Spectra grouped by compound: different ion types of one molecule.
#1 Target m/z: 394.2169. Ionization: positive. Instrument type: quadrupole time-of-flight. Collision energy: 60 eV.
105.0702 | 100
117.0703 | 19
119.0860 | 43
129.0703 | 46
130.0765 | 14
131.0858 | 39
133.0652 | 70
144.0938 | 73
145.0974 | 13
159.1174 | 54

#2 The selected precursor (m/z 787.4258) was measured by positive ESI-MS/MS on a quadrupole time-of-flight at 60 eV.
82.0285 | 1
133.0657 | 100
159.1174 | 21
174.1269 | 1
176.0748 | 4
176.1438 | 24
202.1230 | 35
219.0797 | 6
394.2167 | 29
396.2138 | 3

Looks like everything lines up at 393.2096 from 394.2169 as [M+H]+; 393.2093 from 787.4258 as [2M+H]+ neutral.
{"formula": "C20H31N3O3S", "fragments": "from the [M+H]+ precursor, 159.1174 C12H15+; 144.0938 C11H12+; 129.0703 C10H9+; 119.0860 C9H11+; 105.0702 C8H9+", "smiles": "Cc1ccc(C2CCN(C(=O)NCC3CCN(S(C)(=O)=O)CC3)C2)c(C)c1"}
